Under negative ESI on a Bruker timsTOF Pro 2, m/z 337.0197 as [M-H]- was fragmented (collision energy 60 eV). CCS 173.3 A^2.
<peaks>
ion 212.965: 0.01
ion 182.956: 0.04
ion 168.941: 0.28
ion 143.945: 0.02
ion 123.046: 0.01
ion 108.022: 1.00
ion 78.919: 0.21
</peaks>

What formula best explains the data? C14H15BrN2O3. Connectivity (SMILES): COc1ccccc1OCCNC(=O)c1cc(Br)c[nH]1.
